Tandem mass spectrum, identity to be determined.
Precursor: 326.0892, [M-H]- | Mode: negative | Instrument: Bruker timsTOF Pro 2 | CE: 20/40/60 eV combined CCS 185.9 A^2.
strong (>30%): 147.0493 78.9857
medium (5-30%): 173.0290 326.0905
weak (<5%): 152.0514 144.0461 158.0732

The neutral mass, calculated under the [M-H]- assumption, is 326.0892 + 1.0073 = 327.0965 Da.
10 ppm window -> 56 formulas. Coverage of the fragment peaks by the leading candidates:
C15H21NO3S2 +0.6 ppm, 99%
C11H17F3N3O3P +1.6 ppm, 100%
C10H16F3N5O2S -3.7 ppm, 100%
Explained-intensity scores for C15H21NO3S2 and C11H17F3N3O3P are indistinguishable; the molecular formula is C15H21NO3S2 (+0.6 ppm, RDBE 6).
Interpretation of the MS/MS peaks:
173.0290 C7H9O3S-, loss of C8H11NS
147.0493 C6H11O2S-, loss of C9H9NOS
78.9857 CH3O2S-, loss of C14H17NOS
Putative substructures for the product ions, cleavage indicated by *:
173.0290 *C(=O)CS(=O)(=O)C1CCCC1
147.0493 *CS(=O)(=O)C1CCCC1
78.9857 *CS(*)(=O)=O
Top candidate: 2-(cyclopentanesulfonyl)-N-{3-[(methylsulfanyl)methyl]phenyl}acetamide, C15H21NO3S2, SMILES CSCc1cccc(NC(=O)CS(=O)(=O)C2CCCC2)c1
